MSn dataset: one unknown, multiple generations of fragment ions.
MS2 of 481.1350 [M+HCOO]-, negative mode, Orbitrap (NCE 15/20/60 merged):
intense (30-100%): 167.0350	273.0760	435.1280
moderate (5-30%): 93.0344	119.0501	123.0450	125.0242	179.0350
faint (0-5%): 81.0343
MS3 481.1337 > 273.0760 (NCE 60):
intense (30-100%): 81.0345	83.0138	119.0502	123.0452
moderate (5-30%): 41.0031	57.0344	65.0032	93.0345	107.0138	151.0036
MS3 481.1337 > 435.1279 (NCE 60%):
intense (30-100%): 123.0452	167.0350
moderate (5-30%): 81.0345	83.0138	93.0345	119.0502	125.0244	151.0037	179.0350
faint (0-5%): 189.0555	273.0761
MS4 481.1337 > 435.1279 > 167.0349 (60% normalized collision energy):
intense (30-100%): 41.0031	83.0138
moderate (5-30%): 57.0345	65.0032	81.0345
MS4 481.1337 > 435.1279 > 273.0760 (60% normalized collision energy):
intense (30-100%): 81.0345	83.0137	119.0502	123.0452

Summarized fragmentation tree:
C22H25O12- -(C7H12O7)-> C15H13O5-
C22H25O12- -(CH2O2)-> C21H23O10- -(C13H16O6)-> C8H7O4-
C22H25O12- -(CH2O2)-> C21H23O10- -(C6H10O5)-> C15H13O5-
1. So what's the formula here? C21H24O10
2. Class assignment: Phenylpropanoids and polyketides > Flavonoids > Flavonoid glycosides
3. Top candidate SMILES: c1(C(=O)CCc2ccc(O)cc2)c(O)cc(O)cc1OC1OC(CO)C(O)C(O)C1O
4. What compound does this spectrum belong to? Phlorizin
